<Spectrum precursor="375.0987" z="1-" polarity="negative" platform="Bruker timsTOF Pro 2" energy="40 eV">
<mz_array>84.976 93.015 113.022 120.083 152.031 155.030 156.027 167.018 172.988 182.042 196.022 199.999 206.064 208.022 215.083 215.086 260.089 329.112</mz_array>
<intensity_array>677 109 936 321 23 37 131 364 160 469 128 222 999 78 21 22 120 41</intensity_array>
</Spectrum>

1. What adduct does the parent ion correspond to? [M-H]-
2. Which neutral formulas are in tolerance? C19H18F2N2O2S (+0.7 ppm), C21H22ClFOS (-1.1 ppm), C11H15ClF2N10O (-7.2 ppm); 140 CHNOPSFCl formulas within 10 ppm
3. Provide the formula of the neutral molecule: C19H18F2N2O2S
4. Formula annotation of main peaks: 206.064 C11H12NOS-, 199.999 C8H4F2NOS-, 182.042 C9H6F2NO-, 113.022 C6H3F2-, 84.976 C3HOS-
5. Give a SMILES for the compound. Cc1ccc(NC(=O)C2CSCN2C(=O)c2cc(F)cc(F)c2)c(C)c1
